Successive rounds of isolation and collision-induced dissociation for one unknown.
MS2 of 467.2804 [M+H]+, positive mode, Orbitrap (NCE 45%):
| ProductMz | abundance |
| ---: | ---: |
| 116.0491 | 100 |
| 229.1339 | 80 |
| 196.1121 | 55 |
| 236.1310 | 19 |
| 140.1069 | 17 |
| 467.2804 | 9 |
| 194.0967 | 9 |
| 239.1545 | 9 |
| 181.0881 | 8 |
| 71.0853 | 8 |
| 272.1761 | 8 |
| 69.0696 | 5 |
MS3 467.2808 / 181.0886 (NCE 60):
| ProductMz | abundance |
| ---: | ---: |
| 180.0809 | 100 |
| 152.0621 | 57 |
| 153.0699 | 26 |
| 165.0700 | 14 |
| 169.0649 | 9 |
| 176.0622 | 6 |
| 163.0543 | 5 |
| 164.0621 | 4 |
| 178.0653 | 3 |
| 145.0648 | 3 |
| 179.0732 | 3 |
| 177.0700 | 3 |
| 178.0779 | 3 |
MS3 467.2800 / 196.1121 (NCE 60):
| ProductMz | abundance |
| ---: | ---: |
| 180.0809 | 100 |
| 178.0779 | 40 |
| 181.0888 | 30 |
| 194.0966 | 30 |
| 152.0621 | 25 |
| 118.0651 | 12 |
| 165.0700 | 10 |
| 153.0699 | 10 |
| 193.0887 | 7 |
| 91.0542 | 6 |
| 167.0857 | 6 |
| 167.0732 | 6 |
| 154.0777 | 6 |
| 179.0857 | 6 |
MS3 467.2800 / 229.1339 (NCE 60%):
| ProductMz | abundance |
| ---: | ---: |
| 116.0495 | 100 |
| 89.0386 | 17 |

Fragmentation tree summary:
C30H35N4O+, minus C17H24N3O gives C13H11N+
C30H35N4O+, minus C16H21N3O gives C14H14N+
C30H35N4O+, minus C16H18N2 gives C14H17N2O+
{"formula": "C30H34N4O", "class": "Organoheterocyclic compounds > Diazinanes > Piperazines", "smiles": "N#Cc1ccc(CNC(=O)CCCCCN2CCN(c3ccccc3-c3ccccc3)CC2)cc1"}
